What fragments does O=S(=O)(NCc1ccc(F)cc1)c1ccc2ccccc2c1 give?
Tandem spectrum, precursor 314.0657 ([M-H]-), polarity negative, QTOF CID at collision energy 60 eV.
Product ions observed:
Big peaks (over 30%): 63.964 64.970 95.030 127.055 143.049 146.020
Mid-size peaks (5 to 30%): 75.024 77.965 100.018 114.046 115.057 140.050
